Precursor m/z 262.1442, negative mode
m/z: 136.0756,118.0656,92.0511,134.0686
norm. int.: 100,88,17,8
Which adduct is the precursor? [M-H]-. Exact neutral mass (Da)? 263.1521. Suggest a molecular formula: C15H21NO3. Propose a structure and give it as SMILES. O=C(CC1(O)CCCC1)Nc1ccc(CCO)cc1. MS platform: Bruker timsTOF Pro 2. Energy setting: 60 eV. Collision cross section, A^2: 169.1.
